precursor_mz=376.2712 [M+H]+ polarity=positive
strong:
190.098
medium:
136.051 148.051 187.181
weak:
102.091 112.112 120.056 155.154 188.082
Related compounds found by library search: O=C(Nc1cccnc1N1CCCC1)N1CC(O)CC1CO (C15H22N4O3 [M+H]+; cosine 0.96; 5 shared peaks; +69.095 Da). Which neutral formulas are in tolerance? C20H33N5O2 (+1.3 ppm), C18H38N3O3P (-3.1 ppm), C15H34ClN9 (+3.6 ppm), C15H31F2N9 (-8.3 ppm); 14 CHNOPSFCl formulas within 10 ppm. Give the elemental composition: C20H33N5O2. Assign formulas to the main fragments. 190.098 C10H12N3O+; 187.181 C10H23N2O+; 148.051 C7H6N3O+. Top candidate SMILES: C(CC)C1CN(C(=O)Nc2cccnc2N2CCCC2)CCN1CCOC. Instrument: Bruker timsTOF Pro 2. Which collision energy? 40 eV. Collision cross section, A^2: 196.8.
